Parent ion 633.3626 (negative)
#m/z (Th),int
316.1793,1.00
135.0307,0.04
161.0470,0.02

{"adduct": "[2M-H]-", "formula": "C16H23N5O2", "smiles": "CC(NC(=O)CC1CCCCC1C)c1nnc2c(=O)[nH]ccn12", "instrument": "Bruker timsTOF Pro 2", "collision_energy": "20/40/60 eV combined", "ccs": "256.6"}
